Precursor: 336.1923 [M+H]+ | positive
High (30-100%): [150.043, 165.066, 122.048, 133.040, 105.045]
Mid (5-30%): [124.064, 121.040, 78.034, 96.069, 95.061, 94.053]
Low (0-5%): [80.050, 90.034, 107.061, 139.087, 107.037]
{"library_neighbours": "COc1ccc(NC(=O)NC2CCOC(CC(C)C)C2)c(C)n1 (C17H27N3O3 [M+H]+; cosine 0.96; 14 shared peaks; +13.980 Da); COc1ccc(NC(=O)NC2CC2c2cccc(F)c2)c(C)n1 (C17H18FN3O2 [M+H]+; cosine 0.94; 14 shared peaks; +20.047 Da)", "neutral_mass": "335.1845", "formula": "C17H25N3O4", "smiles": "COc1ccc(NC(=O)NC(C)C2CC(C(=O)O)C2(C)C)c(C)n1", "instrument": "Bruker timsTOF Pro 2", "collision_energy": "60 eV", "ccs": "183.7"}
